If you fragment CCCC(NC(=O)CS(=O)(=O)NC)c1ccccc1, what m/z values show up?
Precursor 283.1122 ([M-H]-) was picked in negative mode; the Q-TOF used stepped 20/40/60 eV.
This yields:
Peak m/z = 108.0131 92.9899 78.9869 63.9626 283.1124
abundance = 999 365 173 53 33
Ion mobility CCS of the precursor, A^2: 166.6
